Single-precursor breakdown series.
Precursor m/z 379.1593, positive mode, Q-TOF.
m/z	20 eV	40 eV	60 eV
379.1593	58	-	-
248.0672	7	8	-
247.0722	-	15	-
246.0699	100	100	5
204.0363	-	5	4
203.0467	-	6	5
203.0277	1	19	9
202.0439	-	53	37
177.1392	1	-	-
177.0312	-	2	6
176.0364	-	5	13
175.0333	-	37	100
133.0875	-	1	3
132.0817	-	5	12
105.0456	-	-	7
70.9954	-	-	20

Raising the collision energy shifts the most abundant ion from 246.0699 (C12H12N3OS+) to 175.0333 (C9H7N2S+).
Which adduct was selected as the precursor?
[M+H]+
Fragment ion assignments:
246.0699 C12H12N3OS+; 203.0277 C10H7N2OS+; 202.0439 C10H8N3S+; 175.0333 C9H7N2S+; 132.0817 C9H10N+
Formula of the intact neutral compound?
C21H22N4OS
SMILES:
O=C(Cc1csc(-c2cccnc2)n1)NCCN1CCCc2ccccc21
